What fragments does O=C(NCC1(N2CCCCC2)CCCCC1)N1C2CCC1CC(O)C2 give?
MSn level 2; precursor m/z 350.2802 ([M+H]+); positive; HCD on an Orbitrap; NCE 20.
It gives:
86.0960(3) [C5H12N+]; 223.1803(13) [C13H23N2O+]; 265.1907(20) [C15H25N2O2+]; 350.2798(100) [C20H36N3O2+]
